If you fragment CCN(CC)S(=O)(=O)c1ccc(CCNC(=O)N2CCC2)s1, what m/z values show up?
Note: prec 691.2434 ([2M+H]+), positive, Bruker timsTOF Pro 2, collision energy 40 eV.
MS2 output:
above 30% of base peak: 209.075 [C10H13N2OS+],346.126 [C14H24N3O3S2+]. 5-30%: 84.044 [C4H6NO+],263.088 [C10H19N2O2S2+]. below 5%: 289.067 [C11H17N2O3S2+],193.080 [C10H13N2S+].
